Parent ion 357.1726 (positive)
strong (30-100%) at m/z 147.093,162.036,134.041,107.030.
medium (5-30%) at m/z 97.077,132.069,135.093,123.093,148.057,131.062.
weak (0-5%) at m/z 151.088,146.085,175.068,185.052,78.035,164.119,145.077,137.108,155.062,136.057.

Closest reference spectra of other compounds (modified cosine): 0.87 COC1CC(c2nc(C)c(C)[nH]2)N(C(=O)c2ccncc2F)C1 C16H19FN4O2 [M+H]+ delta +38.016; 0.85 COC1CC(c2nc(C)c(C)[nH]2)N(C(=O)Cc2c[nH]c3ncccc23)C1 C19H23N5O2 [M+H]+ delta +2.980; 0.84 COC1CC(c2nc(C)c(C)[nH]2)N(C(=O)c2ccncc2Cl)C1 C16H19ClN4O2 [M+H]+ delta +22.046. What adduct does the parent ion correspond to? [M+H]+. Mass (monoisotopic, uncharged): 356.1649. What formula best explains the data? C19H21FN4O2. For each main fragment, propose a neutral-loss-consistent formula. 175.068 C10H8FN2+, 162.036 C9H5FNO+, 134.041 C8H5FN+, 97.077 C5H9N2+. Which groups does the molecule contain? amide, methoxy, benzene ring, indole, pyrrolidine, imidazole, aryl fluoride. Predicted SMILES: COC1CC(c2nc(C)c(C)[nH]2)N(C(=O)c2cc3c(F)cccc3[nH]2)C1. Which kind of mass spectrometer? Bruker timsTOF Pro 2. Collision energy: 60 eV. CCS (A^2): 191.0.
